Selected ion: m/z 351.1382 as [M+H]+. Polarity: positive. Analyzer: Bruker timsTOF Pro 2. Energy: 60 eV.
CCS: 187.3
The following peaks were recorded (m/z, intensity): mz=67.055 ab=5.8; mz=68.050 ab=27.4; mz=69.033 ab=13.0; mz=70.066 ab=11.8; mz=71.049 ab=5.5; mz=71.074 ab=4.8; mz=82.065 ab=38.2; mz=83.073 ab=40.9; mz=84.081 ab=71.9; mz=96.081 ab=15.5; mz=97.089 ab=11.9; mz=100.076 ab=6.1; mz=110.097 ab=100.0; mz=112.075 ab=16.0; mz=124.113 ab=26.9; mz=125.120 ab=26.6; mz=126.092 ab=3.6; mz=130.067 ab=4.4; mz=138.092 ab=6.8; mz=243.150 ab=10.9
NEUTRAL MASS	350.1300
PRECURSOR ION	C17H23N2O4S+
FORMULA	C17H22N2O4S
RDBE	8
SMILES	CC(C)(C(=O)N1CCC(Oc2ccc(C#N)cc2)CC1)S(C)(=O)=O
NAME	4-{[1-(2-methanesulfonyl-2-methylpropanoyl)piperidin-4-yl]oxy}benzonitrile
